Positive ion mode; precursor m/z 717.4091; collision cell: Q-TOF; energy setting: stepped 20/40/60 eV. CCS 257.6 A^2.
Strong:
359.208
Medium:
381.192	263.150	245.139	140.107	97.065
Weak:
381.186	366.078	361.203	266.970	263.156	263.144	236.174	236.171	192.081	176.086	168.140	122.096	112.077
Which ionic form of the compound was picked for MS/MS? [2M+H]+
Composition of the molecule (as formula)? C19H26N4O3
Structure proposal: CC1(C)CN(C(=O)C2CC2(C)C)CC2(CN(C(=O)c3cnccn3)C2)O1
